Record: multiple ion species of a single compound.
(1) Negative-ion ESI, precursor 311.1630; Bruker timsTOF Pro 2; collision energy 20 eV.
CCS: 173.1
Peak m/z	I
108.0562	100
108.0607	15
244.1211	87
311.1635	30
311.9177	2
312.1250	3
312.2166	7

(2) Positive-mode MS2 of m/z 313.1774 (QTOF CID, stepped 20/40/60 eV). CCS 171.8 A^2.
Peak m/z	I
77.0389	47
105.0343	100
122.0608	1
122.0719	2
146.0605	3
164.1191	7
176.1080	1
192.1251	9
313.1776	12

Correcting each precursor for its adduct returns 312.1703 from 311.1630 as [M-H]-, 312.1701 from 313.1774 as [M+H]+.
Q: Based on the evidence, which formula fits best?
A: C16H20N6O
Q: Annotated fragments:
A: from the [M+H]+ precursor, 192.1251 C9H14N5+; 105.0343 C7H5O+; 77.0389 C6H5+
Q: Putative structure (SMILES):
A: CC(C)C(NC(=O)c1ccccc1)c1nnn(CCCC#N)n1
